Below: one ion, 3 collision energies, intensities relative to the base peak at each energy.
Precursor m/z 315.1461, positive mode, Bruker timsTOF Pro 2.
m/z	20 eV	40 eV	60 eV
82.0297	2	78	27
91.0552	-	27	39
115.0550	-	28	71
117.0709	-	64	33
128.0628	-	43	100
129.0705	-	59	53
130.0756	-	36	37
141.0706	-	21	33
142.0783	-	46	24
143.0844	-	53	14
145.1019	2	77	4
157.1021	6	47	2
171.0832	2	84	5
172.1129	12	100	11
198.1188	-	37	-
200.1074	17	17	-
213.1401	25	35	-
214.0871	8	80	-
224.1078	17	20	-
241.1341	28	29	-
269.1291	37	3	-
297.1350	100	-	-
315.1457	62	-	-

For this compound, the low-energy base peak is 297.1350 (C16H17N4O2+) and the high-energy base peak is 128.0628 (C10H8+).
1. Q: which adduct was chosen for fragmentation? [M+H]+
2. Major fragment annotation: 297.1350 C16H17N4O2+, 214.0871 C13H12NO2+, 200.1074 C13H14NO+, 172.1129 C12H14N+, 171.0832 C12H11O+, 157.1021 C12H13+, 145.1019 C11H13+, 143.0844 C11H11+
3. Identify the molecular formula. C16H18N4O3
4. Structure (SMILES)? Cn1nncc1C(=O)NCC1CCCc2ccc(C(=O)O)cc21
